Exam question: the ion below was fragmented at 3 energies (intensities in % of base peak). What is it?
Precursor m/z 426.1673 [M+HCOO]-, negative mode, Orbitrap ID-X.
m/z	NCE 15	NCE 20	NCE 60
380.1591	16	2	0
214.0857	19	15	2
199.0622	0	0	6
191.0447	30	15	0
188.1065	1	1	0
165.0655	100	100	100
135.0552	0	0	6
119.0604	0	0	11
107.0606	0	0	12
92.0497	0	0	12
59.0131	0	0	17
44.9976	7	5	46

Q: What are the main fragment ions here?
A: 119.0604 C7H7N2-; 107.0606 C6H7N2-; 92.0497 C6H6N-; 59.0131 C2H3O2-
Q: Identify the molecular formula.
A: C21H23N3O4
Q: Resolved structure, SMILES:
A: COc1ccc(C2C(C(=O)NCc3ccncc3)OCC(=O)N2C2CC2)cc1
